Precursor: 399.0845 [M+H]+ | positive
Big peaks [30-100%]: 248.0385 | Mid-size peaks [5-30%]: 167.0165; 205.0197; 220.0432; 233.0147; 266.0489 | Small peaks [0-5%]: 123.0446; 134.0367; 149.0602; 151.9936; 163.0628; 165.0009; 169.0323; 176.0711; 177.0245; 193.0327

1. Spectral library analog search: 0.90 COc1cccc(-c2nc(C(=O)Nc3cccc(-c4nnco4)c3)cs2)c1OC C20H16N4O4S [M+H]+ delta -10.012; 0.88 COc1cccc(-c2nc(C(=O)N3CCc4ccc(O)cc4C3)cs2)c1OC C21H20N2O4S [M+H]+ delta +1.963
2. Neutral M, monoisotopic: 398.0759
3. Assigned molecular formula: C20H18N2O3S2
4. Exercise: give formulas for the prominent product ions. 248.0385 C12H10NO3S+; 220.0432 C11H10NO2S+; 205.0197 C10H7NO2S+
5. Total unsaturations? 13
6. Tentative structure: COc1cccc(-c2nc(C(=O)N3CCSc4ccccc43)cs2)c1OC
7. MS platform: Bruker timsTOF Pro 2
8. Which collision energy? 40 eV
